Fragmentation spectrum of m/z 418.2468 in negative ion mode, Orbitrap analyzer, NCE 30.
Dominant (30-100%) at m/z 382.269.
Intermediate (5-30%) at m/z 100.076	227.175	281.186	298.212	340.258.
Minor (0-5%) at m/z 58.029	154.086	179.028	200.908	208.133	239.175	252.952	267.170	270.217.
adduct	[M+Cl]-
formula	C20H37N3O4
fragments	382.269 C20H36N3O4-; 340.258 C18H34N3O3-; 281.186 C15H25N2O3-; 227.175 C12H23N2O2-; 100.076 C5H10NO-
neutral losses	ClH (hydrogen chloride) to 382.269
smiles	CCCCC(C=O)NC(=O)C(CC(C)C)NC(=O)C(CC(C)C)NC(C)=O
name	Calpain inhibitor I
